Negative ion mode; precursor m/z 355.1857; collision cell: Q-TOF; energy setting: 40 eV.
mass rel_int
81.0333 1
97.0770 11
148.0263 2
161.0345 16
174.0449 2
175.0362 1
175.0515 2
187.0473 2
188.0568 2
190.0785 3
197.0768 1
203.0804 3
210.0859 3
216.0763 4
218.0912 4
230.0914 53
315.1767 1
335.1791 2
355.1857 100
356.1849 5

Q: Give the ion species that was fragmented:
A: [M-H]-
Q: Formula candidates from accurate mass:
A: C16H23F3N6 (-1.8 ppm), C12H29ClN6O4 (-2.5 ppm), C15H28ClF3N4 (-7.0 ppm), C12H27F2N6O2P (+8.0 ppm); 48 CHNOPSFCl formulas within 10 ppm
Q: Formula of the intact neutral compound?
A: C16H23F3N6
Q: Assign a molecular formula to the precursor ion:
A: C16H22F3N6-
Q: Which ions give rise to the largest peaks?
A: 230.0914 C10H11F3N3-; 218.0912 C9H11F3N3-; 216.0763 C9H9F3N3-; 203.0804 C9H10F3N2-; 190.0785 C10H9FN3-; 161.0345 C6H4F3N2-
Q: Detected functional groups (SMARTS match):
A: tertiary amine, piperidine, imidazole, trifluoromethyl
Q: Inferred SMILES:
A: CC(C)Cn1ncnc1CN1CCCC(c2ncc(C(F)(F)F)[nH]2)C1
